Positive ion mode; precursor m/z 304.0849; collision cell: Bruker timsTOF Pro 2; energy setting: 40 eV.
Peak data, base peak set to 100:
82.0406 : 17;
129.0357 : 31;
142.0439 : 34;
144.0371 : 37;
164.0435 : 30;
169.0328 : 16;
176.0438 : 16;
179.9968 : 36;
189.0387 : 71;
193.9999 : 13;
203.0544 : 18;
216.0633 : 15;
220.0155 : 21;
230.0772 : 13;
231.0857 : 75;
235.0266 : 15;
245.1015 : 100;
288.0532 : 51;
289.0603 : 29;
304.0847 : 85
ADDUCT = [M+H]+
NEUTRAL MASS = 303.0766
FRAGMENTS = 289.0603 C10H10F3N5S+; 288.0532 C10H9F3N5S+; 179.9968 C5H3F3N2S+; 142.0439 C5H8N3S+; 82.0406 C3H4N3+
FORMULA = C11H12F3N5S
SMILES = CC(C)c1nnc(Sc2nccc(C(F)(F)F)n2)n1C
NAME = 2-{[4-methyl-5-(propan-2-yl)-4H-1,2,4-triazol-3-yl]sulfanyl}-4-(trifluoromethyl)pyrimidine
